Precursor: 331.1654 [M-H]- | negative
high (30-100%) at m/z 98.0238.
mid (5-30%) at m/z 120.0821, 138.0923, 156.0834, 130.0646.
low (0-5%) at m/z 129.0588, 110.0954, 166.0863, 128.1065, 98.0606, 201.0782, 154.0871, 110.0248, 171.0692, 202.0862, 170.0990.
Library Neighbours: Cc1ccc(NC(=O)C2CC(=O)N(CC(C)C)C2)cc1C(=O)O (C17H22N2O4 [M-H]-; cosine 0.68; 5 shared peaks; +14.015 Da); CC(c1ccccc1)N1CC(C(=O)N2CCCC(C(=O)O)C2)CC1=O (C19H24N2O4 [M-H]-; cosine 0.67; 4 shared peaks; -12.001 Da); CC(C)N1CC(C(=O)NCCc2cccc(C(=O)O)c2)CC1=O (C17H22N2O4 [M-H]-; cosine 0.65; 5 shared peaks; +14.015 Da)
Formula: C18H24N2O4
Fragments: 138.0923 C8H12NO-; 120.0821 C8H10N-; 98.0238 C4H4NO2-
Smiles: Cc1cc(C)c(C(=O)O)cc1NC(=O)C1CC(=O)N(CC(C)C)C1
Name: 2,4-dimethyl-5-[1-(2-methylpropyl)-5-oxopyrrolidine-3-amido]benzoic acid
Instrument: Bruker timsTOF Pro 2
Collision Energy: 60 eV
Ccs: 195.5
